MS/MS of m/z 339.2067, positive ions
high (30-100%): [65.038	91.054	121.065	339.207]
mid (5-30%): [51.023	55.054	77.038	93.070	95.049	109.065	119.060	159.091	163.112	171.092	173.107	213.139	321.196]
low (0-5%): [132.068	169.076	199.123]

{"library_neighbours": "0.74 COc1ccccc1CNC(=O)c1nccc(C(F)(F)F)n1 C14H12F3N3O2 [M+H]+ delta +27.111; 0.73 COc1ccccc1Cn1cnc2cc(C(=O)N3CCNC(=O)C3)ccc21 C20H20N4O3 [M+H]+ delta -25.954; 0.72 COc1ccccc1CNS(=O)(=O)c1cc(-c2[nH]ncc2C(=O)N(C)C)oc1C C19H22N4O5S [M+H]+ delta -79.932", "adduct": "[M+H]+", "neutral_mass": "338.1994", "formula": "C21H26N2O2", "fragments": "213.139 C14H17N2+, 121.065 C8H9O+, 93.070 C7H9+, 91.054 C7H7+, 65.038 C5H5+", "groups": "alcohol; benzene ring; imidazole", "smiles": "CCC(O)c1nc2ccccc2n1CCCCOc1ccc(C)cc1", "instrument": "Orbitrap ID-X, MSn scans merged into one pseudo-MS2", "collision_energy": "merged NCE 20/40/45/60"}
